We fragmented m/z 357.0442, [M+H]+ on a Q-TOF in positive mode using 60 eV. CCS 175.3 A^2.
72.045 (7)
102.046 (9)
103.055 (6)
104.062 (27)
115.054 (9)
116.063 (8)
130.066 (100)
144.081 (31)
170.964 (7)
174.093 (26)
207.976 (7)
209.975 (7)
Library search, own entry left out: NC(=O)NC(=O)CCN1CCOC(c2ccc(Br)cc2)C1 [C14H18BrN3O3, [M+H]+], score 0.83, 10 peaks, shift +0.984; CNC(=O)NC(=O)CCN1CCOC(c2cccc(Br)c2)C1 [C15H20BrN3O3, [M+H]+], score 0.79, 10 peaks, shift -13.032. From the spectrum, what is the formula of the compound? C14H17BrN2O4. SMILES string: O=C(O)CNC(=O)CN1CCOC(c2ccccc2Br)C1.
